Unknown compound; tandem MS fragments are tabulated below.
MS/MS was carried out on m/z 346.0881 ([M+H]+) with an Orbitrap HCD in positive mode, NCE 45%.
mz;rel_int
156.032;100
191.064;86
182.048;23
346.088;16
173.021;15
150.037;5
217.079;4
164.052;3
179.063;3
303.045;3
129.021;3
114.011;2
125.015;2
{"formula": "C16H16ClN5S", "smiles": "s1c(N2CCN(c3ncc(Cl)cn3)CC2)nc2c(C)cccc12"}
